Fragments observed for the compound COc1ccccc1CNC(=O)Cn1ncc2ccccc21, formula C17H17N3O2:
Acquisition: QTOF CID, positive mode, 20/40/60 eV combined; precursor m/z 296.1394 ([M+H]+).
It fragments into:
65.038, 5; 91.054, 100; 93.070, 8; 121.065, 98; 131.061, 4; 188.082, 7; 251.118, 3; 296.139, 5
CCS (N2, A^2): 172.8
